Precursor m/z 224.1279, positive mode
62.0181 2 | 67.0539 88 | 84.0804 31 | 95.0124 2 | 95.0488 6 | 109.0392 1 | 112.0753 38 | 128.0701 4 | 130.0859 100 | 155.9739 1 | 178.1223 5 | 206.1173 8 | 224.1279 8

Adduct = [M+H]+
Candidate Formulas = C10H19F2NS (0.0 ppm), C12H17NO3 (-1.0 ppm), C7H18ClN5O (+2.8 ppm), C6H18N5O2P (+3.6 ppm)
Formula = C12H17NO3
Smiles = O=C(O)C1CCCN(C(=O)C2CC=CC2)C1
Instrument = Orbitrap ID-X
Collision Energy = NCE 30
